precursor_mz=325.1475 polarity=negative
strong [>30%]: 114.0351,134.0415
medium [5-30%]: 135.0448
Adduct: [M-H]-
Candidate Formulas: C18H19FN4O (+1.5 ppm), C18H27FS2 (+2.9 ppm), C12H21F3N4O3 (-5.5 ppm); 41 CHNOPSFCl formulas within 10 ppm
Formula: C18H19FN4O
Fragments: 134.0415 C8H5FN-; 114.0351 C8H4N-
Groups: amide; benzene ring; indole; pyrazole; aryl fluoride
Smiles: CCn1ncc2c1CCCC2NC(=O)c1cc2cc(F)ccc2[nH]1
Instrument: Bruker timsTOF Pro 2
Collision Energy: 60 eV
Ccs: 187.3
